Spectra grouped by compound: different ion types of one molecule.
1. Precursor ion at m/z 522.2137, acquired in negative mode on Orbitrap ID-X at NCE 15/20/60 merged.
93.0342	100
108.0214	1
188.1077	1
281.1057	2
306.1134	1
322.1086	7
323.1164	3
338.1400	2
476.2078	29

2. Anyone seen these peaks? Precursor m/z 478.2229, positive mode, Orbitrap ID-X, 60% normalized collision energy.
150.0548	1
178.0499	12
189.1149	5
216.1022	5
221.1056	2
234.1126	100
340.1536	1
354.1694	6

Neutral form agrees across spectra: 477.2155 from 522.2137 as [M+HCOO]-, 477.2156 from 478.2229 as [M+H]+.
Q: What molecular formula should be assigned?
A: C28H31NO6
Q: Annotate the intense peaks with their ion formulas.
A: from the [M+H]+ precursor, 354.1694 C21H24NO4+, 234.1126 C13H16NO3+, 216.1022 C13H14NO2+, 189.1149 C12H15NO+
Q: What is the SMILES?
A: COc1ccc(C2C(C(=O)OCCOc3ccccc3)=C(C)NC3=C2C(=O)CC(C)(C)C3)cc1O
